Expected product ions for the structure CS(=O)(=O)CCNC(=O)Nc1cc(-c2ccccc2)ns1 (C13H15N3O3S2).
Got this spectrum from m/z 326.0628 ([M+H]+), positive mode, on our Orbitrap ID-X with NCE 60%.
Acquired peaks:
m/z;RelativeIntensity;annotation
203.028;100;C10H7N2OS+
177.048;47;C9H9N2S+
74.006;27;C2H4NS+
99.985;26;C3H2NOS+
160.022;13;C9H6NS+
150.037;10;
175.033;6;C9H7N2S+
85.970;5;C2NOS+
